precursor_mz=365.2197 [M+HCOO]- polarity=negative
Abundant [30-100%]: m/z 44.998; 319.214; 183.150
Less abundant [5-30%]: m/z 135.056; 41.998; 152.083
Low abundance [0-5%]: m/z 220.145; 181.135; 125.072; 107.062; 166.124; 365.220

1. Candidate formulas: C17H28N4O2 (+0.8 ppm), C17H36OS2 (+2.3 ppm), C16H33ClN2O2 (-4.9 ppm); 7 CHNOPSFCl formulas within 5 ppm
2. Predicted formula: C17H28N4O2
3. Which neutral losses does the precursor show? CH2O2 (formic acid from the adduct) to 319.214
4. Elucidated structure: Cc1n[nH]c(C)c1CC(=O)N1CCC(C(=O)NCC(C)C)CC1
5. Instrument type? Orbitrap ID-X, MSn scans merged into one pseudo-MS2
6. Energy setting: merged NCE 15/20/40/60
